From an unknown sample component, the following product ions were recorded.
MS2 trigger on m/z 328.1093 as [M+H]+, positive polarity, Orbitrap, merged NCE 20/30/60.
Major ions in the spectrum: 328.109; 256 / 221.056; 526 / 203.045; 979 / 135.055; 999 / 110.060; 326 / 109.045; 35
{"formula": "C17H14FN3O3", "smiles": "Cc1cccn2c(=O)c(C(=O)NCc3ccc(F)cc3)c(O)nc12"}
